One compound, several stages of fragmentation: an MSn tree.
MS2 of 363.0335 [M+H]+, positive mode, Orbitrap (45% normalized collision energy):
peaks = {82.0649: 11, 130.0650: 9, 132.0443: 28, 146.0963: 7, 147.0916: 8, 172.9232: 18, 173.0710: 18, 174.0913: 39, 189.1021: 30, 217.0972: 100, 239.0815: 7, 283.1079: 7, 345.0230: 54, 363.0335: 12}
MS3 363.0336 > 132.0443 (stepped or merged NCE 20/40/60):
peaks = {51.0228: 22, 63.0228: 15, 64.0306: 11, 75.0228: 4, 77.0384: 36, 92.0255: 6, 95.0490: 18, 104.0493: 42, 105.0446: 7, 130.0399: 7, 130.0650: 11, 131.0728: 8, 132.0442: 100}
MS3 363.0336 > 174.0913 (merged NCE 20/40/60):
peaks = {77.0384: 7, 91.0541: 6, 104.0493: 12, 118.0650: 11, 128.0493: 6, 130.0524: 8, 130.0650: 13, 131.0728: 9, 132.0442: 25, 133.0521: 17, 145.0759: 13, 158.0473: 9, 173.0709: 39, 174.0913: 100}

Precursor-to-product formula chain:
C16H16BrN2O3+ -(C8H10BrNO2)-> C8H6NO+
C16H16BrN2O3+ -(C5H4BrNO2)-> C11H12NO+
formula	C16H15BrN2O3
smiles	O=C(Nc1cccc(N2CCCCC2=O)c1)c1ccc(Br)o1
name	5-bromo-N-[3-(2-oxopiperidin-1-yl)phenyl]furan-2-carboxamide
